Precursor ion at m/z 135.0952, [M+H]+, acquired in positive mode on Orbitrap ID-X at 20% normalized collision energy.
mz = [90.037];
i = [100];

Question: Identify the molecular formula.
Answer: C5H14N2S
Question: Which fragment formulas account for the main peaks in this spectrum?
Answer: 90.037 C3H8NS+
Question: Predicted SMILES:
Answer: NCCCNCCS
